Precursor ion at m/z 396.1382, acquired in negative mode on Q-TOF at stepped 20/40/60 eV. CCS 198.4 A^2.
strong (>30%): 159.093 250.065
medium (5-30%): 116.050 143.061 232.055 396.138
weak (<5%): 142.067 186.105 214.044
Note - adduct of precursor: [M-H]-. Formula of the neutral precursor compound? C21H23N3O3S. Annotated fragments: 250.065 C11H12N3O2S-, 232.055 C11H10N3OS-, 159.093 C10H11N2-, 143.061 C9H7N2-, 142.067 C10H8N-, 116.050 C8H6N-. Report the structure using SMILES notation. O=S(=O)(CCc1ccc2c(c1)CCO2)NC(C)c1cccc(-n2cccn2)c1.
